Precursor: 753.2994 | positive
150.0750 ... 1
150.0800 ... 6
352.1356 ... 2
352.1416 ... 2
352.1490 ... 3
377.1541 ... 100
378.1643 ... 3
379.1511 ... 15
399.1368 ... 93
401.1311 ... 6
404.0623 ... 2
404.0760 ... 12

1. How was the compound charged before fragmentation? [2M+H]+
2. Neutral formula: C19H24N2O4S
3. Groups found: amide; methoxy; aniline nitrogen; sulfonamide; benzene ring
4. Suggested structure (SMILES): O=S(=O)(Nc1ccc(NC(C)=O)cc1)c1cc(C(C)C)c(C)cc1OC
5. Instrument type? Bruker timsTOF Pro 2
6. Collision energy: 20 eV
7. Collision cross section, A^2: 277.6
